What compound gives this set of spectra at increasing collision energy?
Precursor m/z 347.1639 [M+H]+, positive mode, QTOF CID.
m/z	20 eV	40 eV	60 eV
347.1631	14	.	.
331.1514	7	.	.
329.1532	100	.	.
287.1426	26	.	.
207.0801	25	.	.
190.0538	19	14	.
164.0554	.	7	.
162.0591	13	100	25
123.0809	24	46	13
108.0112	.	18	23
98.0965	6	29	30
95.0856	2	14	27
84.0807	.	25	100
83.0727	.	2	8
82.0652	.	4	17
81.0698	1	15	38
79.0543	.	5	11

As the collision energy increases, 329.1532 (C15H25N2O4S+) gives way to 84.0807 (C5H10N+) as the dominant ion.
1. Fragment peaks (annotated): 329.1532 C15H25N2O4S+, 287.1426 C13H23N2O3S+, 207.0801 C7H15N2O3S+, 190.0538 C7H12NO3S+, 162.0591 C6H12NO2S+, 123.0809 C8H11O+, 108.0112 C2H6NO2S+, 98.0965 C6H12N+
2. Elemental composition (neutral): C15H26N2O5S
3. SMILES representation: C1CN(S(C)(=O)=O)CCC1C(=O)NC1(CC(=O)O)CCCCC1
